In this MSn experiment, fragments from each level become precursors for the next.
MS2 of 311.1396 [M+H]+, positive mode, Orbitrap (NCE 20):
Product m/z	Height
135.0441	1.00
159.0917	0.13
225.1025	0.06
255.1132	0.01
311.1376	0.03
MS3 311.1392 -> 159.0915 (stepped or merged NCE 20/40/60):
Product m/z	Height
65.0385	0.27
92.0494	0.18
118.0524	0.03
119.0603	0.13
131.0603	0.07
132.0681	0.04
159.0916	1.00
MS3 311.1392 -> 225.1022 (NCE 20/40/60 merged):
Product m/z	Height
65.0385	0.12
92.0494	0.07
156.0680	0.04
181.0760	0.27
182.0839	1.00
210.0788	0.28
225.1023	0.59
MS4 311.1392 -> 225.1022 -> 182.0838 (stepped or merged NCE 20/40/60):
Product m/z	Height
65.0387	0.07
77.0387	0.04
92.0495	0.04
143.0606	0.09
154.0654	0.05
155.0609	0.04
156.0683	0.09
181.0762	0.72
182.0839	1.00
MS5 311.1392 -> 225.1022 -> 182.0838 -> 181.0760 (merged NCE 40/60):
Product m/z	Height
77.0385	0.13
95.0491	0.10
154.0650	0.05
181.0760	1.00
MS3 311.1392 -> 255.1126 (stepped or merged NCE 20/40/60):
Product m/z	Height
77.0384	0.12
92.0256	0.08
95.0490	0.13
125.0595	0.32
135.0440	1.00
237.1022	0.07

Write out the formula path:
C18H19N2O3+ -(C8H8O3)-> C10H11N2+
C18H19N2O3+ -(C4H6O2)-> C14H13N2O+ -(C2H3O)-> C12H10N2+ -(H)-> C12H9N2+
C18H19N2O3+ -(C3H4O)-> C15H15N2O2+
1. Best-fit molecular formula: C18H18N2O3
2. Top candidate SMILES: COc1cccc(C(=O)N2CC(C)C(=O)Nc3ccccc32)c1
